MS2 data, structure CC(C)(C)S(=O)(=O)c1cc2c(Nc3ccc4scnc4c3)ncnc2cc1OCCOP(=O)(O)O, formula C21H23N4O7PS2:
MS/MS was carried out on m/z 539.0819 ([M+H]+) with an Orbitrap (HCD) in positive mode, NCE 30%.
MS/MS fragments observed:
316.0421  24 / 323.0063  100 / 341.0173  21 / 349.0214  23 / 367.0329  38 /
417.0428  25 / 446.9992  89 / 465.0120  23
